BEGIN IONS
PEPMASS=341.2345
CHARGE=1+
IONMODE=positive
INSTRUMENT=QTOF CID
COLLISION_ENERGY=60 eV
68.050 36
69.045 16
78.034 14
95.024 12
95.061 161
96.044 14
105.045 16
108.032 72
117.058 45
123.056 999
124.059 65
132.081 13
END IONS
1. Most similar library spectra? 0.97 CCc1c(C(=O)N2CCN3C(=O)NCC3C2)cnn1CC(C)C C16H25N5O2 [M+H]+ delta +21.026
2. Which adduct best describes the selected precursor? [M+H]+
3. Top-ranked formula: C20H28N4O
4. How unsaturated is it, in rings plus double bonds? 9
5. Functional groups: amide; pyridine; pyrazole
6. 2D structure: C(C)c1c(C(=O)NCC2(c3ccccn3)CC2)cnn1C(CC)CC
